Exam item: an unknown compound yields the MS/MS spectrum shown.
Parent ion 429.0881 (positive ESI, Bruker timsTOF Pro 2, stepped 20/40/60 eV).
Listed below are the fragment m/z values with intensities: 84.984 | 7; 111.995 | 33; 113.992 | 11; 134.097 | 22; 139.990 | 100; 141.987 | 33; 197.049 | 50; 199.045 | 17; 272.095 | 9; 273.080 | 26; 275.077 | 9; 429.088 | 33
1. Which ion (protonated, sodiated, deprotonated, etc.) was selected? [M+H]+
2. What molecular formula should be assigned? C21H18Cl2N4O2
3. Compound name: 3-chloro-N-{1-[1-(3-chloropyridin-4-yl)-N-phenylformamido]propan-2-yl}pyridine-4-carboxamide
4. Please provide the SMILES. c1ccc(N(CC(C)NC(=O)c2ccncc2Cl)C(=O)c2ccncc2Cl)cc1
